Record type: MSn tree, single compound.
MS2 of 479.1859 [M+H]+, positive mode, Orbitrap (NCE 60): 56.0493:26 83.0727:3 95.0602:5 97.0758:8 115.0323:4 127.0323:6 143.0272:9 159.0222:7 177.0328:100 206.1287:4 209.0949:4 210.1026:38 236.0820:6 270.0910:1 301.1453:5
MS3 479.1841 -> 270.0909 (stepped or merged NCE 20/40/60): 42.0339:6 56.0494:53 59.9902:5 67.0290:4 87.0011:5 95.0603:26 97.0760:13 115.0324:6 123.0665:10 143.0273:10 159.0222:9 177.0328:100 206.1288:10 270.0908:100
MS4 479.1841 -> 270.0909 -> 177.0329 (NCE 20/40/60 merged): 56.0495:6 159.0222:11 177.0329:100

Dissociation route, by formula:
C24H27N6O3S+ -(C13H11N3)-> C11H16N3O3S+
Q: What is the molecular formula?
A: C24H26N6O3S
Q: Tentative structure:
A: CCn1cnc(S(=O)(=O)N2CCCC(C(=O)Nc3ccc(-c4nc5ccccc5[nH]4)cc3)C2)c1
Q: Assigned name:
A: N-[4-(1H-1,3-BENZODIAZOL-2-YL)PHENYL]-1-[(1-ETHYL-1H-IMIDAZOL-4-YL)SULFONYL]PIPERIDINE-3-CARBOXAMIDE
